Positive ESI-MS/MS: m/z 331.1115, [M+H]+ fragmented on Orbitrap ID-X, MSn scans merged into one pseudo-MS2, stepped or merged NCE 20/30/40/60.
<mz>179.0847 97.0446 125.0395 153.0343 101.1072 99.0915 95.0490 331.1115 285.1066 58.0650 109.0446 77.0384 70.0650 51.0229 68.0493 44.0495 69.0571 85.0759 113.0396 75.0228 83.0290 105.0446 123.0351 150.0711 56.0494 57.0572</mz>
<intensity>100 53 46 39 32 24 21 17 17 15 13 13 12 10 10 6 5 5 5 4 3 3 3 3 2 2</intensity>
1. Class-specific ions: 109.0446 = fluorobenzyl, 77.0384 = phenyl
2. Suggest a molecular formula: C14H19FN2O4S
3. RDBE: 6
4. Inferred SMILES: CS(=O)(=O)N1CCCN(C(C(=O)O)c2ccc(F)cc2)CC1
